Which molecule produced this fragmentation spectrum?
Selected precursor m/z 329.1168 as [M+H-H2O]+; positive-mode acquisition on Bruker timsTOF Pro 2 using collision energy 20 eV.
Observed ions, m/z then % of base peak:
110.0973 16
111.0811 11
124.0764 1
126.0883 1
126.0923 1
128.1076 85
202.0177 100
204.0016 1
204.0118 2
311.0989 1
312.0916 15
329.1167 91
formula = C14H22N2O6S
groups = amide; alcohol; sulfonamide; furan
smiles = NS(=O)(=O)c1c(C)oc(C)c1C(=O)NCCC1(O)CCCOC1
